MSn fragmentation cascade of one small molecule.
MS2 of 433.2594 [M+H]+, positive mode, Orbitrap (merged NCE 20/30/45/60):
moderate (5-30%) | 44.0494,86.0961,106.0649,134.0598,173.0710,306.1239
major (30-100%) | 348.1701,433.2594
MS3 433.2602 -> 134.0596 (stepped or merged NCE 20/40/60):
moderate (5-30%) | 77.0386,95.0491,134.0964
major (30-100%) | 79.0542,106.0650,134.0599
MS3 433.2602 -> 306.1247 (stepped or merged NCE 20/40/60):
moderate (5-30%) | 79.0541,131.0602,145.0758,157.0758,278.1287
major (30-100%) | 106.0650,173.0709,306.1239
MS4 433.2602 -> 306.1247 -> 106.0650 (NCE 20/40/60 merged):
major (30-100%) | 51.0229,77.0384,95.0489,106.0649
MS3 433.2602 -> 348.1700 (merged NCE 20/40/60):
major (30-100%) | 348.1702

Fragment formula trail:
C26H33N4O2+ -(C18H25N3O)-> C8H8NO+
C26H33N4O2+ -(C8H17N)-> C18H16N3O2+ -(C11H8N2O2)-> C7H8N+
C26H33N4O2+ -(C5H11N)-> C21H22N3O2+
Give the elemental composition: C26H32N4O2. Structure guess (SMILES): CCCCN1CC(c2nc3ccccc3n2CC(=O)N(c2ccccc2)C(C)C)CC1=O.
